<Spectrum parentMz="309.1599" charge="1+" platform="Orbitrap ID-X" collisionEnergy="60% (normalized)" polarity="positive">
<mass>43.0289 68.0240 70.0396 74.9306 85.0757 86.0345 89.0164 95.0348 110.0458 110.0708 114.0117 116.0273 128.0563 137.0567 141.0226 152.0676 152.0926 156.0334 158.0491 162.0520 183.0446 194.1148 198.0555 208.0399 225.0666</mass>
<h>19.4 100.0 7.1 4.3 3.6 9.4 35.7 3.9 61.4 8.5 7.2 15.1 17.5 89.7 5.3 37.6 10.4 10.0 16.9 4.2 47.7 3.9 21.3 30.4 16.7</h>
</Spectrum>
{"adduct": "[M+H]+", "candidate_formulas": "C11H22ClFN6O (-0.5 ppm), C12H20N8S (-1.8 ppm), C11H24N4O4S (+2.6 ppm); 14 CHNOPSFCl formulas within 5 ppm", "formula": "C12H20N8S", "fragments": "225.0666 C6H9N8S+, 208.0399 C6H6N7S+, 152.0926 C6H10N5+, 116.0273 C3H6N3S+, 114.0117 C3H4N3S+, 70.0396 C2H4N3+, 68.0240 C2H2N3+", "rdbe": "7", "class": "Aminotriazines", "groups": "thioether", "name": "6-[3-(METHYLSULFANYL)-1H-1,2,4-TRIAZOL-1-YL]-N2,N4-BIS(PROPAN-2-YL)-1,3,5-TRIAZINE-2,4-DIAMINE", "smiles": "CSc1ncn(-c2nc(NC(C)C)nc(NC(C)C)n2)n1"}
